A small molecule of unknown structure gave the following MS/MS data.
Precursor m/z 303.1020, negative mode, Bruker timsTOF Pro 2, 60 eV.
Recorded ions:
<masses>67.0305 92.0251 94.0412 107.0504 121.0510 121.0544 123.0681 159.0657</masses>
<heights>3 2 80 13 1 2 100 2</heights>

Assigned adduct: [M-H]-. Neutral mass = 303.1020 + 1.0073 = 304.1093 Da.
Mass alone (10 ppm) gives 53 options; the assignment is C15H17ClN4O, error +0.6 ppm, RDBE 9.
Fragment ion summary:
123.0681 C5H7N4-, loss of C10H9ClO
94.0412 C4H4N3-, loss of C11H12ClNO
Here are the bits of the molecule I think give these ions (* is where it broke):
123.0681 *NCc1nccc(N)n1
94.0412 *c1nccc(N)n1
We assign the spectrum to N-[(4-aminopyrimidin-2-yl)methyl]-3-(4-chlorophenyl)-2-methylpropanamide, formula C15H17ClN4O, SMILES CC(Cc1ccc(Cl)cc1)C(=O)NCc1nccc(N)n1.
